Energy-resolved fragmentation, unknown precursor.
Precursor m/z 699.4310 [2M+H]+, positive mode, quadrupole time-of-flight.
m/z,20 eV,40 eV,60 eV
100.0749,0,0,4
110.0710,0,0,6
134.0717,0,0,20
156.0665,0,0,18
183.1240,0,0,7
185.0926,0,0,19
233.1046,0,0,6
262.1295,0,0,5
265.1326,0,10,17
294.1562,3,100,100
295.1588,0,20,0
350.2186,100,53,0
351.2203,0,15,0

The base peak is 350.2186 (C17H28N5O3+) when the collision energy is low and 294.1562 (C13H20N5O3+) when it is high.
- Which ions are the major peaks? 350.2186 C17H28N5O3+; 294.1562 C13H20N5O3+; 185.0926 C8H13N2O3+; 156.0665 C7H10NO3+; 134.0717 C7H8N3+
- Candidate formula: C17H27N5O3
- Predicted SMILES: COC1CC(c2nc(C)n[nH]2)N(C(=O)C2CC(=O)N(C(C)(C)C)C2)C1
